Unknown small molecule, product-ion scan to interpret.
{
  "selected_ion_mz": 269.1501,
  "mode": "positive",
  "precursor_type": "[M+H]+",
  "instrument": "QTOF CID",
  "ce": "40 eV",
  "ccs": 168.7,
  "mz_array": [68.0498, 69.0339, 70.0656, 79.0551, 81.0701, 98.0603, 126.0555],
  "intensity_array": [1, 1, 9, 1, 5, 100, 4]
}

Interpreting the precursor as [M+H]+ gives M = 269.1501 - 1.0073, i.e. 268.1428 Da.
Formula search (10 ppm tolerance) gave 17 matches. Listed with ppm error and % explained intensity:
C13H20N2O4 +1.9 ppm, 100%
C11H22F2N2OS +2.7 ppm, 96%
C14H16N6 -3.1 ppm, 96%
C11H17FN6O -7.3 ppm, 100%
C13H21ClN4 -9.9 ppm, 96%
Result: C13H20N2O4 (+1.9 ppm, RDBE 5). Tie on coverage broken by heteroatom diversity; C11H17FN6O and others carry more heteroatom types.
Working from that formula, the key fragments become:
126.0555 C6H8NO2+, loss of C7H13NO2
98.0603 C5H8NO+, loss of C8H13NO3
81.0701 C6H9+, loss of C7H12N2O4
70.0656 C4H8N+, loss of C9H13NO4; pyrrolinium (proline/pyrrolidine immonium)
So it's O=C(CN1CCCC1=O)NC1CCC(C(=O)O)CC1, which fits C13H20N2O4.
